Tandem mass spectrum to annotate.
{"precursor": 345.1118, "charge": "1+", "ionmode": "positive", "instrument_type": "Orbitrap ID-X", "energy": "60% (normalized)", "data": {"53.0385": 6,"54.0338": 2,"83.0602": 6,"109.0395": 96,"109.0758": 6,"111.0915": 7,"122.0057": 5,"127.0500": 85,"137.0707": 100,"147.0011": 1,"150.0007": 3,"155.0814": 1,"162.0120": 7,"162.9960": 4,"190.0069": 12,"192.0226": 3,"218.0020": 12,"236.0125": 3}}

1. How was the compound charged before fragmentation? [M+H]+
2. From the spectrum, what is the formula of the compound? C15H16N6O2S
3. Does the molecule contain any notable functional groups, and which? amide; pyrazole; thiazole
4. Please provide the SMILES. CCn1nc(C)cc1C(=O)Nc1nc(-c2c[nH]c(C(N)=O)c2)cs1
